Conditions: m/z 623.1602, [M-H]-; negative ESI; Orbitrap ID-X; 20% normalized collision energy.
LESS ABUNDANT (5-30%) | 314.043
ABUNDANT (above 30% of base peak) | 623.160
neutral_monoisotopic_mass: 624.1690
Formulas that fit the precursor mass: C27H27ClFN10O3P (-0.5 ppm), C20H28Cl2F6N10O2 (-0.5 ppm), C30H29FN4O8S (-2.5 ppm), C28H32O16 (-2.5 ppm), C27H32F4O10S (+3.6 ppm); 526 CHNOPSFCl formulas within 5 ppm
Give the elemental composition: C28H32O16
What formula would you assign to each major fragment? 314.043 C16H10O7-
Can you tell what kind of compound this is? Flavonoids / Flavonoid glycosides
Output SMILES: COc1cc(-c2oc3cc(O)cc(O)c3c(=O)c2OC2OC(CO)C(O)C(O)C2OC2OC(C)C(O)C(O)C2O)ccc1O
Putative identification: Isorhamnetin 3-neohesperidoside
